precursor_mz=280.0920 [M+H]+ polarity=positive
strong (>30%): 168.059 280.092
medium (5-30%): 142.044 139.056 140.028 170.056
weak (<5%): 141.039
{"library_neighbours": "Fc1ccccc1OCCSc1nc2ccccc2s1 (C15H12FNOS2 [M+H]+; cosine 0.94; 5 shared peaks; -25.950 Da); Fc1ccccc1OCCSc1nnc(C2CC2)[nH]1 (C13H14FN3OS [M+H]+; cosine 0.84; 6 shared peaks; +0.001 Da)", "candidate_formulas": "C13H14FN3OS (+2.0 ppm), C11H16F2NO3P (+4.1 ppm), C10H12F3N3O3 (+5.9 ppm); 32 CHNOPSFCl formulas within 10 ppm", "formula": "C13H14FN3OS", "rdbe": "8", "groups": "thioether, benzene ring, aryl fluoride", "smiles": "Fc1cccc(OCCSc2nnc(C3CC3)[nH]2)c1", "instrument": "Bruker timsTOF Pro 2", "collision_energy": "20 eV", "ccs": "163.0"}
